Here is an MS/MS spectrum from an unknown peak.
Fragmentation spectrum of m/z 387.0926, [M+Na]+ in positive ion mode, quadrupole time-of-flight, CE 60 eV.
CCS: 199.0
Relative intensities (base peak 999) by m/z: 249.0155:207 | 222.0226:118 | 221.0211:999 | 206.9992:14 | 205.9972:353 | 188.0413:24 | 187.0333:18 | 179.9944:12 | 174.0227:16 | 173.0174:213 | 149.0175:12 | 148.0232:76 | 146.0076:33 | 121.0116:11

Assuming [M+Na]+, what neutral mass results? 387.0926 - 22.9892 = 364.1034 Da.
Accurate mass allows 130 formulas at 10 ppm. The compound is C16H20N4O2S2 (+1.7 ppm, 9 rings plus double bonds).
My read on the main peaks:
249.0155 C11H9N2OS2+, loss of C5H11N2NaO
221.0211 C10H9N2S2+, loss of C6H11N2NaO2
The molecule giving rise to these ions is N(C(=O)NC(=O)CSc1ncnc2sc3c(c12)CCC3)C(C)(C)C (C16H20N4O2S2).
